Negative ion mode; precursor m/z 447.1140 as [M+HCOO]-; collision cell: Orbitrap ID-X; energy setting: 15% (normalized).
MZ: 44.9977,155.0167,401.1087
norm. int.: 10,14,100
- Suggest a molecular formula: C19H19FN4O3S
- Formula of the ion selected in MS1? C20H20FN4O5S-
- Fragmentation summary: 401.1087 C19H18FN4O3S-, 155.0167 C7H7O2S-
- Identify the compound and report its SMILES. Cc1ccc(S(=O)(=O)CCC(=O)Nc2ncn(Cc3cccc(F)c3)n2)cc1
